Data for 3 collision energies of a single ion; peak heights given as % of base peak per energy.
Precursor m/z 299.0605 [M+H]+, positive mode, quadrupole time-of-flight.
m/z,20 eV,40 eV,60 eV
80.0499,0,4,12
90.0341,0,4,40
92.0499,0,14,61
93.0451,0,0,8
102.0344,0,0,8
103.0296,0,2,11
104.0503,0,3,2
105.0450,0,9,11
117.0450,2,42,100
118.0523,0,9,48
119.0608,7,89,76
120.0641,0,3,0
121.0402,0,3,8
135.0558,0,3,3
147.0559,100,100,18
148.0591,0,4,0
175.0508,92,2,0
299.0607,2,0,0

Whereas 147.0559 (C8H7N2O+) is the most intense fragment under gentle conditions, 117.0450 (C7H5N2+) prevails under harsh ones.
Formula: C14H10N4O2S
Smiles: C(c1nc(-c2ccsc2)no1)n1ccc(C)c(C#N)c1=O
